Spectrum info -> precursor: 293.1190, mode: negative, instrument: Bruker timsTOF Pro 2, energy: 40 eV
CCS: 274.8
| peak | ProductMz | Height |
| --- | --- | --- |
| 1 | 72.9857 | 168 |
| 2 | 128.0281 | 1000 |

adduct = [M-H]-
formula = C12H18N6OS
fragments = 128.0281 C4H6N3S-
smiles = CCc1nnc(NC(=O)Nc2c(C)nn(CC)c2C)s1
